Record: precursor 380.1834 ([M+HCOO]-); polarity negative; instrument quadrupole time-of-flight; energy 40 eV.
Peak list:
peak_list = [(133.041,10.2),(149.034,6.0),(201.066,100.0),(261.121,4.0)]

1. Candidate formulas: C17H25N3O4 (+2.1 ppm), C12H26ClN7O2 (+4.6 ppm), C22H25NO2 (-9.9 ppm); 27 CHNOPSFCl formulas within 10 ppm
2. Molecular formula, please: C17H25N3O4
3. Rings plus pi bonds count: 7
4. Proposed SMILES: CNC(=O)CC1(O)CCCN(C(=O)c2cccnc2OC(C)C)C1
5. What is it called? 2-{3-hydroxy-1-[2-(propan-2-yloxy)pyridine-3-carbonyl]piperidin-3-yl}-N-methylacetamide
